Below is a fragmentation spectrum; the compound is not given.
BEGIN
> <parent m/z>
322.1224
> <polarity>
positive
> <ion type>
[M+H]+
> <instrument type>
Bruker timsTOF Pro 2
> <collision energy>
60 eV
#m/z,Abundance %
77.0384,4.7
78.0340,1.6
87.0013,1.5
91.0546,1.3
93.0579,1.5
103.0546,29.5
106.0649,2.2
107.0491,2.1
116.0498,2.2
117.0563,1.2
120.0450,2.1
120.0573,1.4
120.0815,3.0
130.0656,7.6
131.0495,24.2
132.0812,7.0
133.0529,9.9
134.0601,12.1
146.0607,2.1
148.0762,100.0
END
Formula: C15H19N3O3S
Name: 1-{[1-(propan-2-yl)-1H-imidazol-4-yl]sulfonyl}-1,2,3,4-tetrahydroquinolin-8-ol
Smiles: CC(C)n1cnc(S(=O)(=O)N2CCCc3cccc(O)c32)c1
